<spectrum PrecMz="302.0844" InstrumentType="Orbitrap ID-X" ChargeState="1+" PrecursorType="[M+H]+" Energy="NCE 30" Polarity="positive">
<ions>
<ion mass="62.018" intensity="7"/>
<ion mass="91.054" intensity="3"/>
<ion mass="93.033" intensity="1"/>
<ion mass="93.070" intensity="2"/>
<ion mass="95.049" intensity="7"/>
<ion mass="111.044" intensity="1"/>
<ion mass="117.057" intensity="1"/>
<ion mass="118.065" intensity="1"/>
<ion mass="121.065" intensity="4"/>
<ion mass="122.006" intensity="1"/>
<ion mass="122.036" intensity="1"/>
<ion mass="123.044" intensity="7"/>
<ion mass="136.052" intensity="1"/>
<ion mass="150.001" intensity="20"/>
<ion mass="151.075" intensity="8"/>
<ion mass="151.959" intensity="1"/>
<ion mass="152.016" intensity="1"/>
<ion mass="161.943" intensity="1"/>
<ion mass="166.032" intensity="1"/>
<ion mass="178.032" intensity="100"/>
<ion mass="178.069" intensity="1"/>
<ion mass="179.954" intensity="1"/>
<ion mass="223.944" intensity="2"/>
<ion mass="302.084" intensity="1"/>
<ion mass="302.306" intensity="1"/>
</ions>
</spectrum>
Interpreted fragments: 178.032 C9H8NOS+; 151.075 C9H11O2+; 150.001 C7H4NOS+; 123.044 C7H7O2+; 62.018 C2H6S+
Give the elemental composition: C16H15NO3S
Please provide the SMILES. COc1ccccc1OCCSc1nc2ccccc2o1
Proposed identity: 2-(2-benzoxazol-2-ylthioethoxy)-1-methoxybenzene
